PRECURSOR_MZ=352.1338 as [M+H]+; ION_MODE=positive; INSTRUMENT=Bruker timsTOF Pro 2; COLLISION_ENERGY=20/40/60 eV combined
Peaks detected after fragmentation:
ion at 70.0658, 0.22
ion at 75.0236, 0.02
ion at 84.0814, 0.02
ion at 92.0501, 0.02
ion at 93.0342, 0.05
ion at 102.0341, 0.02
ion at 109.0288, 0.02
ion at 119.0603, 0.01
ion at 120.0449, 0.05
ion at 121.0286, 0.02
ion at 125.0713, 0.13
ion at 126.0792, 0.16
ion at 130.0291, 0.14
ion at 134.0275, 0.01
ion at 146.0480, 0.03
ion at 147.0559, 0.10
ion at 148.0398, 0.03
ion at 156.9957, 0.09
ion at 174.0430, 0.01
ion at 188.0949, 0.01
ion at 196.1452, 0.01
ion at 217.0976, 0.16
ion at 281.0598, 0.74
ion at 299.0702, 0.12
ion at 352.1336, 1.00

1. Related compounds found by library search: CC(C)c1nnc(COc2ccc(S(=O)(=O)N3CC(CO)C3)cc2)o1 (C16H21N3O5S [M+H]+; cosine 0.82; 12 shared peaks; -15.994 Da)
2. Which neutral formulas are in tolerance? C16H18F5NO2 (+2.1 ppm), C16H21N3O4S (+3.5 ppm), C14H23F2N3OS2 (+4.2 ppm), C13H25N3O4S2 (-6.1 ppm), C19H15F2N5 (-8.6 ppm); 74 CHNOPSFCl formulas within 10 ppm
3. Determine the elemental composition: C16H21N3O4S
4. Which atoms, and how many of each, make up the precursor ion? C16H22N3O4S+
5. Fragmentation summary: 281.0598 C12H13N2O4S+, 217.0976 C12H13N2O2+, 156.9957 C6H5O3S+, 147.0559 C8H7N2O+, 126.0792 C6H10N2O+, 125.0713 C6H9N2O+, 93.0342 C6H5O+, 70.0658 C4H8N+
6. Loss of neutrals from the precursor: C4H9N (pyrrolidine) to 281.0598
7. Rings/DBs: 8
8. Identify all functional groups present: sulfonamide, benzene ring, pyrrolidine
9. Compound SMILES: CC(C)c1nnc(COc2ccc(S(=O)(=O)N3CCCC3)cc2)o1
